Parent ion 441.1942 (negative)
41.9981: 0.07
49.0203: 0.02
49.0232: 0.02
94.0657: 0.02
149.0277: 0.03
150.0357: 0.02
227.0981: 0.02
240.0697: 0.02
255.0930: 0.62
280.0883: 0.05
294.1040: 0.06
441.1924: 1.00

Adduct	[M-H]-
Neutral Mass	442.2016
Formula	C23H27FN4O4
Precursor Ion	C23H26FN4O4-
Fragments	41.9981 CNO-
Smiles	Cc1[nH]c(C=C2C(=O)Nc3ccc(F)cc32)c(C)c1C(=O)NCC(O)CN1CCOCC1
Instrument	Orbitrap ID-X
Collision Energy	stepped or merged NCE 20/45/60
